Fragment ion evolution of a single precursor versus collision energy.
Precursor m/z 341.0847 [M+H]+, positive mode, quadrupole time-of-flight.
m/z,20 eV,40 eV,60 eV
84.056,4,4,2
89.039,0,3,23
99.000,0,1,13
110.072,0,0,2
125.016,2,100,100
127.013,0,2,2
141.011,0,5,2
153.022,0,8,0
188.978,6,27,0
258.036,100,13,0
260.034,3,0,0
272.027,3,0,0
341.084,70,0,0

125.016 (C7H6Cl+) becomes the base peak at high energy, while 258.036 (C11H13ClNO2S+) holds that role at low energy.
{"fragments": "258.036 C11H13ClNO2S+, 188.978 C7H6ClO2S+, 125.016 C7H6Cl+, 89.039 C7H5+", "formula": "C14H17ClN4O2S", "smiles": "Cc1cccc(Cl)c1S(=O)(=O)N1CCCC1c1nncn1C"}
